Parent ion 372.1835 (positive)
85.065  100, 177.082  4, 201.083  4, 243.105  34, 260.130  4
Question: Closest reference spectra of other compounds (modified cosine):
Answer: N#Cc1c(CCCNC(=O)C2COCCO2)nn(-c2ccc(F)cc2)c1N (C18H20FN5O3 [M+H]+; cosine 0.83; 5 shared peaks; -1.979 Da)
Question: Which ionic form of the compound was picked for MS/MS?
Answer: [M+H]+
Question: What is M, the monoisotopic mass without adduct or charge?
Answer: 371.1758
Question: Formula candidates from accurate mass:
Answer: C11H24ClF2N9O (+0.5 ppm), C16H31F2NO2S2 (-0.5 ppm), C19H22FN5O2 (+1.3 ppm), C11H27ClFN9S (-5.5 ppm), C20H31Cl2NO (-5.5 ppm); 55 CHNOPSFCl formulas within 10 ppm
Question: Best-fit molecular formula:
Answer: C19H22FN5O2
Question: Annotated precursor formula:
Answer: C19H23FN5O2+
Question: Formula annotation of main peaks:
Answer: 243.105 C13H12FN4+; 201.083 C12H10FN2+; 85.065 C5H9O+
Question: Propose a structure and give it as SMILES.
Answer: CC1(C(=O)NCCCc2nn(-c3ccc(F)cc3)c(N)c2C#N)CCCO1
Question: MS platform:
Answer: Bruker timsTOF Pro 2
Question: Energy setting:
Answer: 40 eV
Question: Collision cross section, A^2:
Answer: 191.9
